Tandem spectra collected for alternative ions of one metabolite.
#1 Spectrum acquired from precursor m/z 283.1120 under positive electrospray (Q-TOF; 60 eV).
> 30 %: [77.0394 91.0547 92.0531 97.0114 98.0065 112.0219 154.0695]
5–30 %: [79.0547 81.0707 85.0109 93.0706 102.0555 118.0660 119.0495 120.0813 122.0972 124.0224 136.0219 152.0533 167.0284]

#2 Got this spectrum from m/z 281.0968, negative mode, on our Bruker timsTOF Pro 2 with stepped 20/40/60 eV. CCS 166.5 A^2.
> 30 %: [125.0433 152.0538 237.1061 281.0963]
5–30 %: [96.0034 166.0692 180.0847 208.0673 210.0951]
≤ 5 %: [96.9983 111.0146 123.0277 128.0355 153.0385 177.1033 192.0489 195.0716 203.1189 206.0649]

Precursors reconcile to 282.1047 from 283.1120 as [M+H]+; 282.1041 from 281.0968 as [M-H]-.
Anyone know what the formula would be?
C13H18N2O3S
Label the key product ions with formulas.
from the [M-H]- precursor, 237.1061 C12H17N2OS-; 208.0673 C10H12N2OS-; 152.0538 C8H10NS-; 96.0034 C5H4S-
Compound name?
2-[1-(4-cyclopentyl-1,3-thiazol-5-yl)-N-methylformamido]propanoic acid
Output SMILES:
CC(C(=O)O)N(C)C(=O)c1scnc1C1CCCC1
